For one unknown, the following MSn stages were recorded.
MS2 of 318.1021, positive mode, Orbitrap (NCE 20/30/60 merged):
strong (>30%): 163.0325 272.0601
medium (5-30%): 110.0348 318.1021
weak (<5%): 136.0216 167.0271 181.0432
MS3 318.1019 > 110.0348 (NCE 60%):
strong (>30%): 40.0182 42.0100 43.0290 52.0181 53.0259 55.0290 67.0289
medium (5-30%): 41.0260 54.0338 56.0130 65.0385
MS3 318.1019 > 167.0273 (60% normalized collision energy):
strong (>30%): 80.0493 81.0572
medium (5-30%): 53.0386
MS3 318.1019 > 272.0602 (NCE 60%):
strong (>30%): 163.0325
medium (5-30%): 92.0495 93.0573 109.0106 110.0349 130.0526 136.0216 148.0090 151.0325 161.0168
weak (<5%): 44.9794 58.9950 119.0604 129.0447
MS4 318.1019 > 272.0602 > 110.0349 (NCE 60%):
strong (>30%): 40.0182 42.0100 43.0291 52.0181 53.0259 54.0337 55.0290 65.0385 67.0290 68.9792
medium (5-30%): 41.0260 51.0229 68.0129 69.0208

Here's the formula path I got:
C14H16N5O2S+ -(C10H12N2OS)-> C4H4N3O+
C14H16N5O2S+ -(C2H6O)-> C12H10N5OS+ -(C8H6N2S)-> C4H4N3O+
What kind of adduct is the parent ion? [M+H]+
Predicted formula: C14H15N5O2S
Structure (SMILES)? CCOC(=O)c1cnn(-c2ncnc3sc(C)c(C)c23)c1N
